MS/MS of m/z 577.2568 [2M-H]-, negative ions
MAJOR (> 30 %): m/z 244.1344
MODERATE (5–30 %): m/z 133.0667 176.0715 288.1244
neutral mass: 289.1314
formula: C16H19NO4
smiles: O=C(O)C1CCCN(C(=O)c2ccc3c(c2)CCOC3)C1
instrument: Bruker timsTOF Pro 2
collision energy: 60 eV
ccs: 231.1
